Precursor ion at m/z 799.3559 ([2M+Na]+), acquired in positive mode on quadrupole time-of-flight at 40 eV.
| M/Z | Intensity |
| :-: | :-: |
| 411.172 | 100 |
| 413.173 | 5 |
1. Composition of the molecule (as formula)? C21H28N2O3S
